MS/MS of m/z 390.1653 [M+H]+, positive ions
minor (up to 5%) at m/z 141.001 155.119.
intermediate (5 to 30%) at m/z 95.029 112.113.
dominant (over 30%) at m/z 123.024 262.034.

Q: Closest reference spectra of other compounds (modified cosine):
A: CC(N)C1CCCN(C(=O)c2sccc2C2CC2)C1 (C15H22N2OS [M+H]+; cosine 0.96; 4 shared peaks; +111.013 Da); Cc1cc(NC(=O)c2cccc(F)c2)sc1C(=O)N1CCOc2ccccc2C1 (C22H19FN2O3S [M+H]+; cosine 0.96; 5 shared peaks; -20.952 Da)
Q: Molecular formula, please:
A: C20H24FN3O2S
Q: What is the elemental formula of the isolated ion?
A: C20H25FN3O2S+
Q: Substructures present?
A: amide; secondary amine; benzene ring; piperidine; thiophene; aryl fluoride
Q: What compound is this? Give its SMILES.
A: Cc1cc(NC(=O)c2cccc(F)c2)sc1C(=O)NCCC1CCCNC1
Q: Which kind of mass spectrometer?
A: Bruker timsTOF Pro 2
Q: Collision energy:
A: 40 eV
Q: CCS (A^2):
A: 204.9
